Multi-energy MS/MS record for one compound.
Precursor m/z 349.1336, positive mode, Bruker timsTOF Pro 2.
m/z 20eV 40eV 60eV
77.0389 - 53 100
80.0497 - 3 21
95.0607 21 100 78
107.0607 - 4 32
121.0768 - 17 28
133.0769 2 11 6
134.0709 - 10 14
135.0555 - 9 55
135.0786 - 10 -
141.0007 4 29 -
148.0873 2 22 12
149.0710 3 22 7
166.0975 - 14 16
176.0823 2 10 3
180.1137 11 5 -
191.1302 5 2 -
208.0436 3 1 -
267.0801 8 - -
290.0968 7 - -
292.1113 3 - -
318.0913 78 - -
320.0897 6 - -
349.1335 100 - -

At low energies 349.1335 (C16H21N4O3S+) dominates the spectrum; 77.0389 (C6H5+) does so at high energies.
adduct: [M+H]+
formula: C16H20N4O3S
smiles: CNC(=O)C1CN(S(=O)(=O)c2ccccc2)CC1c1cnn(C)c1
